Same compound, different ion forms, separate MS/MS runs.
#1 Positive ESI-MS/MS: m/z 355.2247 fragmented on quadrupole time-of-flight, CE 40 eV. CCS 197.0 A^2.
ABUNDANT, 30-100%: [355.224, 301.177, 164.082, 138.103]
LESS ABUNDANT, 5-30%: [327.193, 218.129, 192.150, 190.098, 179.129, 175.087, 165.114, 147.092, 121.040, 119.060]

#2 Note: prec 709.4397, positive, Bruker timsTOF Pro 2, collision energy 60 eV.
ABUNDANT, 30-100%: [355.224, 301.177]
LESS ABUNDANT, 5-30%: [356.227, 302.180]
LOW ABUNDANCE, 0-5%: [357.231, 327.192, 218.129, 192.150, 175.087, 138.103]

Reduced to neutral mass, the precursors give 354.2174 from 355.2247 as [M+H]+, 354.2162 from 709.4397 as [2M+H]+.
1. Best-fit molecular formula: C19H26N6O
2. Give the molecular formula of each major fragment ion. from the [2M+H]+ precursor, 355.224 C19H27N6O+, 301.177 C15H21N6O+, 218.129 C12H16N3O+, 192.150 C11H18N3+
3. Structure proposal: CC(C)c1nnc2n1CCN(C(=O)c1ccnc(NC3CCC3)c1)C2C
